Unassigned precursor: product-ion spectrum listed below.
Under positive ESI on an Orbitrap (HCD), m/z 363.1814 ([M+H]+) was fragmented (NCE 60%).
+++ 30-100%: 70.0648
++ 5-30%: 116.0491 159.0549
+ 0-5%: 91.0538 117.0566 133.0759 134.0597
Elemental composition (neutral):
C21H22N4O2
Identify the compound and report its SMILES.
Cc1ccc(NC(=O)N2CCCC2c2nc(-c3ccccc3C)no2)cc1
